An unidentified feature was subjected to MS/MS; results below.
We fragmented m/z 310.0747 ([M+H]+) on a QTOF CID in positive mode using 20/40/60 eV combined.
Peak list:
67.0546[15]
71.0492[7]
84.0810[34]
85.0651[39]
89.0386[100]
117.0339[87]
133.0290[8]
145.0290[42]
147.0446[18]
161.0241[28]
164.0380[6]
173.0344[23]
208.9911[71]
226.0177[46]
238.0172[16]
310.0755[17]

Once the [M+H]+ adduct is accounted for, M = 310.0747 - 1.0073 = 309.0674 Da.
61 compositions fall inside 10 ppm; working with C14H15NO5S (+1.1 ppm; RDBE 8).
Subformula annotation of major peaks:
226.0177 C9H8NO4S+, loss of C5H8O
208.9911 C9H5O4S+, loss of C5H11NO
147.0446 C9H7O2+, loss of C5H9NO3S
145.0290 C9H5O2+, loss of C5H11NO3S
117.0339 C8H5O+, loss of C6H11NO4S
85.0651 C5H9O+, loss of C9H7NO4S
84.0810 C5H10N+, loss of C9H6O5S
Identified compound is 2-oxo-N-[(oxolan-2-yl)methyl]-2H-chromene-6-sulfonamide; C14H15NO5S; O=c1ccc2cc(S(=O)(=O)NCC3CCCO3)ccc2o1
Stereo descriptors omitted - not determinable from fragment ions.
